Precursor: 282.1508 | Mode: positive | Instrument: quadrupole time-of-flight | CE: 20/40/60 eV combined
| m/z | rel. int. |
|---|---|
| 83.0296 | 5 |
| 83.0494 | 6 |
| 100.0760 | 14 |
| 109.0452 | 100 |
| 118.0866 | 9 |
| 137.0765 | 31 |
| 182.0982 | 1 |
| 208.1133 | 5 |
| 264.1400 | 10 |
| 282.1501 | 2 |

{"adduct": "[M+H]+", "formula": "C15H20FNO3", "smiles": "CCC(C(=O)NC(C)C(C)C(=O)O)c1ccc(F)cc1"}
